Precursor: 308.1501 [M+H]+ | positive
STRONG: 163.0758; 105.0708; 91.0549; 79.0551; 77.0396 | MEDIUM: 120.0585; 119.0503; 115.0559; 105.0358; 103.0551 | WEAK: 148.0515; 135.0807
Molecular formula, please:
C16H21NO5
From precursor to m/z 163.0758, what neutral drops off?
C6H11NO3
Motif-indicating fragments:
105.0358 = benzoyl, 77.0396 = phenyl
Elucidated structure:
COc1c(C)cc(C(=O)N2CCOCC2CC(=O)O)cc1C
Which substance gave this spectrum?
2-[4-(4-methoxy-3,5-dimethylbenzoyl)morpholin-3-yl]acetic acid
Which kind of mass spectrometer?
Bruker timsTOF Pro 2
CE:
60 eV
Collision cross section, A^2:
237.1
